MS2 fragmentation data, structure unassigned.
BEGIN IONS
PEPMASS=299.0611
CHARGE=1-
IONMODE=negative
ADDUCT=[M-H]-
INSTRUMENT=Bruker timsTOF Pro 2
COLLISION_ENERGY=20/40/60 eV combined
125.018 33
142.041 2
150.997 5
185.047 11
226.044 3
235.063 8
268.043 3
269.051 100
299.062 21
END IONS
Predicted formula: C14H12N4O2S. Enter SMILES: O=C(Nc1nc2c(s1)COCC2)c1cccc2cn[nH]c12.
